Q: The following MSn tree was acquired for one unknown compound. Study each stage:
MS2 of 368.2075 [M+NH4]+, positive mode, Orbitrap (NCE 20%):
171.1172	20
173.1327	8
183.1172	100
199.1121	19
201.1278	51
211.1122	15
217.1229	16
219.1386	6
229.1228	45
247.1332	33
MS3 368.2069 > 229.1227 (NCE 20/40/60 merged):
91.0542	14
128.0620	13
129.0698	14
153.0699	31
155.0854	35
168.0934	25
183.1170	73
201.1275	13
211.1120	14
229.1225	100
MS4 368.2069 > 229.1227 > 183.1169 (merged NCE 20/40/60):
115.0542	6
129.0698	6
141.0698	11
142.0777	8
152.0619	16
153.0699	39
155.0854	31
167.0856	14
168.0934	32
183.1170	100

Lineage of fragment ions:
C19H30NO6+ -(C4H13NO4)-> C15H17O2+ -(CH2O2)-> C14H15+
Formula	C19H26O6
Class	Lipids and lipid-like molecules > Prenol lipids > Terpene lactones
Np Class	Terpenoids / Sesquiterpenoids / Germacrane sesquiterpenoids
Smiles	C=C(C)C(=O)OC1CC(CO)CCCC(CO)=CC2OC(=O)C(=C)C21
Reported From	Sigesbeckia orientalis, Parkinsonia aculeata
